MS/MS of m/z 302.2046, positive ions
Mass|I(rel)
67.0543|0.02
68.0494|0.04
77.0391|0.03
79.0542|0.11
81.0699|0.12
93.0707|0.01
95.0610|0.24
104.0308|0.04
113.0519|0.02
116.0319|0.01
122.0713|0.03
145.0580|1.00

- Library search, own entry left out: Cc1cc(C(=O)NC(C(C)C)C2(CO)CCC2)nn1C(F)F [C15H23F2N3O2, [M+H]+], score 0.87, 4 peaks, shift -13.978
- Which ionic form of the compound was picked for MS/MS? [M+H]+
- Candidate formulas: C12H26F3N3O2 (-1.3 ppm), C15H25F2N3O (+2.5 ppm), C14H27N3O4 (-9.4 ppm); 8 CHNOPSFCl formulas within 10 ppm
- Molecular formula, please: C15H25F2N3O
- Exercise: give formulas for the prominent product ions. 145.0580 C6H7F2N2+; 81.0699 C6H9+; 79.0542 C6H7+
- Functional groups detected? alcohol, secondary amine, pyrazole
- Which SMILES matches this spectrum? CC(C)C(NCc1cn(C)nc1C(F)F)C1(CO)CCC1
- MS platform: Bruker timsTOF Pro 2
- Which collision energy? 60 eV
- CCS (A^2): 166.6
